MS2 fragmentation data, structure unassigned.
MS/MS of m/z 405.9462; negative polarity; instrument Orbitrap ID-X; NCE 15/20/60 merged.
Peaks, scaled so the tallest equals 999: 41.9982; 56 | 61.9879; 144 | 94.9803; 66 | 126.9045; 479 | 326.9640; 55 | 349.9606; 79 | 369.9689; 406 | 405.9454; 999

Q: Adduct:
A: [M+Cl]-
Q: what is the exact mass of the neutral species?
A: 370.9778
Q: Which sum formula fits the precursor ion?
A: C9H11ClFIN3O4-
Q: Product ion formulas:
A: 369.9689 C9H10FIN3O4-; 326.9640 C8H9FIN2O3-; 126.9045 I-; 41.9982 CNO-
Q: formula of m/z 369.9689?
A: C9H10FIN3O4-
Q: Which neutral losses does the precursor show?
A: ClH (hydrogen chloride) to 369.9689
Q: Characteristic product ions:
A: 126.9045 = iodide, 41.9982 = cyanate
Q: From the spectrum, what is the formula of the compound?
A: C9H11FIN3O4
Q: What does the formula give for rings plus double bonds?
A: 5
Q: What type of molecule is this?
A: Nucleosides, nucleotides, and analogues > Pyrimidine nucleosides > Pyrimidine 2-deoxyribonucleosides
Q: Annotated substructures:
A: alcohol, pyrimidine
Q: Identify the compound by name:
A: Fiacitabine
Q: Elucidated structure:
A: Nc1nc(=O)n(C2OC(CO)C(O)C2F)cc1I
